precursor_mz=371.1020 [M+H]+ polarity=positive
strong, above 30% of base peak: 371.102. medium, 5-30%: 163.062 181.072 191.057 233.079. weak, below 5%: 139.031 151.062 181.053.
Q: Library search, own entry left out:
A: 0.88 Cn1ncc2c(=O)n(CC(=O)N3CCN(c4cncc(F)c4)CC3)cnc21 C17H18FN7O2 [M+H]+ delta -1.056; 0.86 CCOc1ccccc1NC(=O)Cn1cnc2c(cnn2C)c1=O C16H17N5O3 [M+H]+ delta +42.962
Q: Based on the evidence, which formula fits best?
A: C17H15ClN6O2
Q: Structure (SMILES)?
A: c1(CCc2noc(Cn3cnc4ncn(C)c4c3=O)n2)ccc(Cl)cc1
Q: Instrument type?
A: Orbitrap ID-X
Q: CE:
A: NCE 20%
